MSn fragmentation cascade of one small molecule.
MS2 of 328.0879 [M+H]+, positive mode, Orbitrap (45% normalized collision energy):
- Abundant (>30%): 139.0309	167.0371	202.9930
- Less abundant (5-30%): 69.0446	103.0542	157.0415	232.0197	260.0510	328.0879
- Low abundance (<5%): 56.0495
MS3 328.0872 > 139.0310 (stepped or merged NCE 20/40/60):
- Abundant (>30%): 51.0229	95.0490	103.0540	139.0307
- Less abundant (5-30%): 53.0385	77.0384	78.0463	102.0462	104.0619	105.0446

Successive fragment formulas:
C14H19ClN3O2S+ -(C6H11N3O2S)-> C8H8Cl+
- Write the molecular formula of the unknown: C14H18ClN3O2S
- Propose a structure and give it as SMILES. O=S(=O)(NCCCn1ccnc1)c1cc(C)c(Cl)cc1C
